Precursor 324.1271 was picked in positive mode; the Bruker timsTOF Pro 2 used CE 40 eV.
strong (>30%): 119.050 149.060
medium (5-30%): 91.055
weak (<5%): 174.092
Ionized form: [M+H]+. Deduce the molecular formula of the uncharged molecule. C16H21NO4S. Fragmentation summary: 149.060 C9H9O2+; 119.050 C8H7O+; 91.055 C7H7+. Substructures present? ester; sulfone; methoxy; tertiary amine; benzene ring. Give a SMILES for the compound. COC(=O)c1ccccc1CN(C1CC1)C1CCS(=O)(=O)C1.
